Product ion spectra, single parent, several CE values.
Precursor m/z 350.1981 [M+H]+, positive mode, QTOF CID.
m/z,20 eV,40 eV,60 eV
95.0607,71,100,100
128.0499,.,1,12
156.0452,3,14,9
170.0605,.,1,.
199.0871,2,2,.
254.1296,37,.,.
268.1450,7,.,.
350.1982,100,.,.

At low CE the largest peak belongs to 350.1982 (C20H24N5O+); by high CE, 95.0607 (C5H7N2+) is largest.
Major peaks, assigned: 254.1296 C15H16N3O+; 156.0452 C10H6NO+; 128.0499 C9H6N+; 95.0607 C5H7N2+. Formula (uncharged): C20H23N5O. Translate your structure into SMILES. Cn1cc(CN2CCCN(C(=O)c3cccc4cccnc34)CC2)cn1.
